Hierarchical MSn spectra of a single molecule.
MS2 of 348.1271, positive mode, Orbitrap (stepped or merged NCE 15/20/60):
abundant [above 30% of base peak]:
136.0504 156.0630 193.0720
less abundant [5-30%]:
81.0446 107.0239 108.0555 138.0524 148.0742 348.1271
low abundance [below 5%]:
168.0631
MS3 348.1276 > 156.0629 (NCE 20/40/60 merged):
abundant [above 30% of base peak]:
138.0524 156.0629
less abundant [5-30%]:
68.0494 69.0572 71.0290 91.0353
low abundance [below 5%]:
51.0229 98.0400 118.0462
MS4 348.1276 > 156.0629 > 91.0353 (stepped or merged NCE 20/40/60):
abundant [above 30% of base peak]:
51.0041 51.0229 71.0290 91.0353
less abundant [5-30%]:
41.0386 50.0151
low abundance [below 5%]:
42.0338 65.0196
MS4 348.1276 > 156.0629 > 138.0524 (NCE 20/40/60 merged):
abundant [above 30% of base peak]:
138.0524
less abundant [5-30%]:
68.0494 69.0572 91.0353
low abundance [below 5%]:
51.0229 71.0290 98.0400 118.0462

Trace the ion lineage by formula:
C13H17F3N5O3+ -(C8H8N4O2)-> C5H9F3NO+ -(CH4FNO)-> C4H5F2+
C13H17F3N5O3+ -(C8H8N4O2)-> C5H9F3NO+ -(H2O)-> C5H7F3N+
Selected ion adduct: [M+H]+. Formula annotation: C13H16F3N5O3. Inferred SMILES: Cn1c(=O)c2[nH]c(CN3CCC(O)(C(F)(F)F)C3)nc2n(C)c1=O.
